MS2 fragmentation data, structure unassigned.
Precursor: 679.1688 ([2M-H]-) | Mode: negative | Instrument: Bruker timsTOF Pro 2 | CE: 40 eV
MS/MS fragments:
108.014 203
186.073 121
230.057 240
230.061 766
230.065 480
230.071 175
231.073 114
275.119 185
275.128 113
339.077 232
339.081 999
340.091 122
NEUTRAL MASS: 340.0893
FRAGMENTS: 186.073 C12H9FN-; 108.014 C2H6NO2S-
FORMULA: C15H17FN2O4S
SMILES: Cc1cc(NC(=O)c2cc(S(=O)(=O)N(C)C)oc2C)ccc1F
